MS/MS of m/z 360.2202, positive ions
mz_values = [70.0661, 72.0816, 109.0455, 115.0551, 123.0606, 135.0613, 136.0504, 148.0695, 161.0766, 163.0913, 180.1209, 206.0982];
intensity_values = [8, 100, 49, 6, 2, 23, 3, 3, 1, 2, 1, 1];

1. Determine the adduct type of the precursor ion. [M+H]+
2. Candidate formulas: C18H33NO4S (-0.3 ppm), C19H26FN5O (+2.2 ppm), C15H31F2NO6 (+2.7 ppm), C22H25N5 (+5.4 ppm), C19H31F2NOS (+9.7 ppm); 28 CHNOPSFCl formulas within 10 ppm
3. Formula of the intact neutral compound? C19H26FN5O
4. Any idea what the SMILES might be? CN(C)CCn1ccc(NC(=O)N2CCCC2Cc2ccc(F)cc2)n1
5. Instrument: Bruker timsTOF Pro 2
6. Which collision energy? 60 eV
7. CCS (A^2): 181.8
